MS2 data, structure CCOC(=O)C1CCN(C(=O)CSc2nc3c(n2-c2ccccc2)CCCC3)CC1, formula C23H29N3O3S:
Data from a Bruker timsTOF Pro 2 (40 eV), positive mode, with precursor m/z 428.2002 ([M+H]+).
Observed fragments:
**strong [above 30% of base peak]** 271.0905 [C15H15N2OS+]; 229.0798 [C13H13N2S+]
**medium [5-30%]** 243.0955 [C14H15N2S+]; 170.0968; 273.0880
**weak [below 5%]** 231.0793
